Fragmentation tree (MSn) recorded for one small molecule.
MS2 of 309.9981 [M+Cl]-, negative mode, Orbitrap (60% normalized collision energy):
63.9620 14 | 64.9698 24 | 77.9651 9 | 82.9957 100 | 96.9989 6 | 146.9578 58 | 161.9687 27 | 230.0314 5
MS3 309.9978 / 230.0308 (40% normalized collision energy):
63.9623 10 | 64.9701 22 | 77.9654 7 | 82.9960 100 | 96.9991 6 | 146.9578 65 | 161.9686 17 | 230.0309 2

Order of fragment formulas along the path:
C10H13ClNO4S2-, minus CHClO2 gives C9H12NO2S2-
Question: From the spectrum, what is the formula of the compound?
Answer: C10H13NO4S2
Question: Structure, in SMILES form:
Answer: N1(S(=O)(=O)c2cccs2)CCC(C(=O)O)CC1
